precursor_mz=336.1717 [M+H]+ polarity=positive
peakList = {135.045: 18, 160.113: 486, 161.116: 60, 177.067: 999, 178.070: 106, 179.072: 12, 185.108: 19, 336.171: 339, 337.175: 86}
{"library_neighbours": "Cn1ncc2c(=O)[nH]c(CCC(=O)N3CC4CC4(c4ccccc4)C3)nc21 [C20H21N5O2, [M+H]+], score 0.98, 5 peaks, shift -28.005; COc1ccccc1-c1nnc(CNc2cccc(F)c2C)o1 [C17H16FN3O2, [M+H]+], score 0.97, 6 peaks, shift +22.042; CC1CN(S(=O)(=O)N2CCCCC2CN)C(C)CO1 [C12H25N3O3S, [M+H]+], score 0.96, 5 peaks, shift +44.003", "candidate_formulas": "C11H23FN7O2P (+2.8 ppm), C12H25F4N3OS (-3.1 ppm), C20H21N3O2 (+3.1 ppm); 35 CHNOPSFCl formulas within 10 ppm", "formula": "C20H21N3O2", "fragments": "177.067 C9H9N2O2+; 160.113 C11H14N+", "smiles": "COc1ccccc1-c1nnc(CNc2cccc3c2CCCC3)o1", "instrument": "Bruker timsTOF Pro 2", "collision_energy": "20 eV", "ccs": "182.7"}
